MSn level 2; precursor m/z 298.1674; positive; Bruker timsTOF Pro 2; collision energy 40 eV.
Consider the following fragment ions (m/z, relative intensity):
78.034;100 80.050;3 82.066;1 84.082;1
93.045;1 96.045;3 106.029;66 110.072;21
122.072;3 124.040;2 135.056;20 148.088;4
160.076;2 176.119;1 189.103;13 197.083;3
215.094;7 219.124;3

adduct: [M+H]+
formula: C16H19N5O
smiles: Cc1ccc(NC2CCN(C(=O)c3ccccn3)CC2)nn1
